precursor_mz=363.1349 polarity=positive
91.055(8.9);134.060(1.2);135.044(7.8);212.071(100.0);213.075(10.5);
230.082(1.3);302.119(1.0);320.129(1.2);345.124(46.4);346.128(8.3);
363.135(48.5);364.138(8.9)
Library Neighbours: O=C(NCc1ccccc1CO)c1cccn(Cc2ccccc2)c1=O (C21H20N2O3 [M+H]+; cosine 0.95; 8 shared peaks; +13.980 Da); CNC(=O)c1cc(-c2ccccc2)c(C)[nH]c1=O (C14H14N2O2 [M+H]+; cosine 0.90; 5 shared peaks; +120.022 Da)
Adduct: [M+H]+
Neutral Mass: 362.1267
Candidate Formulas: C9H21F3N8S2 (-1.8 ppm), C21H18N2O4 (+2.7 ppm), C12H28FN2O3PS2 (+3.7 ppm); 106 CHNOPSFCl formulas within 10 ppm
Formula: C21H18N2O4
Fragments: 345.124 C21H17N2O3+, 212.071 C13H10NO2+, 135.044 C8H7O2+, 91.055 C7H7+
Diagnostic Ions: 91.055 = benzyl/tropylium
Groups: carboxylic acid; amide; benzene ring; pyridine
Name: 3-{[(1-benzyl-2-oxo-1,2-dihydropyridin-3-yl)formamido]methyl}benzoic acid
Smiles: O=C(O)c1cccc(CNC(=O)c2cccn(Cc3ccccc3)c2=O)c1
Instrument: Bruker timsTOF Pro 2
Collision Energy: 20 eV
Ccs: 192.6
